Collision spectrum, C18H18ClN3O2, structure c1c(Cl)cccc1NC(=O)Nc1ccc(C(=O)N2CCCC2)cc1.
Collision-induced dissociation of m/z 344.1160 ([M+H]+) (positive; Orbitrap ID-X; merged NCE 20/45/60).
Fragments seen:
large, > 30 %: 120.0440,146.0233,217.0972,344.1155. medium, 5–30 %: 55.0539,98.0597,273.0427. small, ≤ 5 %: 92.0491.
